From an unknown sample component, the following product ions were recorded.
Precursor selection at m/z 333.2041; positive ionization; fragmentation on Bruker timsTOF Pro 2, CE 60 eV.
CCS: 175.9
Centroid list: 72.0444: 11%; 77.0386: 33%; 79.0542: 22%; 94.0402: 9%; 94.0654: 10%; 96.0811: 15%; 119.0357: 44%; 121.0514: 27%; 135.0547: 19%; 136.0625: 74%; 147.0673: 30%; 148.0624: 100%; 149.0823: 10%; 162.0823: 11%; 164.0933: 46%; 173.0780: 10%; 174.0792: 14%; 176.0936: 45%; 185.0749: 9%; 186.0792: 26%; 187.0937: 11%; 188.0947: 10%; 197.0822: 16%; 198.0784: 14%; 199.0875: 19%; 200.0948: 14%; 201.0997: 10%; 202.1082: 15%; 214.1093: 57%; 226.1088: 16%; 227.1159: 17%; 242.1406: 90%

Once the [M+H]+ adduct is accounted for, M = 333.2041 - 1.0073 = 332.1968 Da.
The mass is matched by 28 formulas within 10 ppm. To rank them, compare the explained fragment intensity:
C16H24N6O2 +2.3 ppm, 92%
C14H29N4O3P -2.7 ppm, 83%
C13H25FN6O3 -1.2 ppm, 74%
C15H29ClN4O2 -3.3 ppm, 69%
C11H22F2N10 -8.7 ppm, 51%
Going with C16H24N6O2 here - most fragments fit it, +2.3 ppm off, RDBE 8.
Product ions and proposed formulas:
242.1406 C13H16N5+, loss of C3H9NO2
214.1093 C11H12N5+, loss of C5H13NO2
164.0933 C7H10N5+, loss of C9H15NO2
148.0624 C6H6N5+, loss of C10H19NO2
136.0625 C5H6N5+, loss of C11H19NO2; protonated adenine
The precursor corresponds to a C16H24N6O2 species with structure CCn1cnc2c(N3CCCC(O)(CC(=O)N(C)C)C3)ncnc21.
